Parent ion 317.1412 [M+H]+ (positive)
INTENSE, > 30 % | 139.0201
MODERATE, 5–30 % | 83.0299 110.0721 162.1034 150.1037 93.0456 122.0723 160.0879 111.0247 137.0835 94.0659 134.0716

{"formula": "C16H17FN4O2", "fragments": "139.0201 C7H4FO2+, 111.0247 C6H4FO+, 83.0299 C5H4F+", "groups": "amide, phenol, benzene ring, aryl fluoride", "smiles": "C1CC1c1nnc(CNC(=O)c2c(O)cccc2F)n1C1CC1", "instrument": "Bruker timsTOF Pro 2", "collision_energy": "60 eV", "ccs": "174.1"}
